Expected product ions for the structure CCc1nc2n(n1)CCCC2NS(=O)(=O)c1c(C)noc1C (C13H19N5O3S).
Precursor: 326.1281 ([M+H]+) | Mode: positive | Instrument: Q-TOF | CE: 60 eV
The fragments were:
# Product m/z	Relative
68.050	999
150.103	680
83.061	216
98.072	130
117.996	116
138.102	89
137.082	62
165.114	57
